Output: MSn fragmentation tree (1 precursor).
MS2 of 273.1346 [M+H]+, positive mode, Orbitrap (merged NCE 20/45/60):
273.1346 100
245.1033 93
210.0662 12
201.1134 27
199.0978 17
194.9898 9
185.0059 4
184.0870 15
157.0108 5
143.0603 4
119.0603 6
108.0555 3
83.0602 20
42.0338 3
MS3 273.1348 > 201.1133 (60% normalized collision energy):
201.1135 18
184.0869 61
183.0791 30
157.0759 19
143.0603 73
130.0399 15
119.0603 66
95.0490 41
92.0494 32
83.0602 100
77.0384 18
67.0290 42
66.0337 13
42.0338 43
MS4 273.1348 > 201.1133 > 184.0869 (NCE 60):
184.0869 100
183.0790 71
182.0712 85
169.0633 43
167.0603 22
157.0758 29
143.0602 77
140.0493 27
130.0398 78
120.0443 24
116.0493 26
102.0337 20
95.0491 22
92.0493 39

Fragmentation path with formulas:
C14H17N4O2+ -(C3H4O2)-> C11H13N4+ -(H3N)-> C11H10N3+
Identify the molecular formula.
C14H16N4O2
Deduced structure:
CCOC(=O)c1ccc(Nc2nc(C)cc(N)n2)cc1
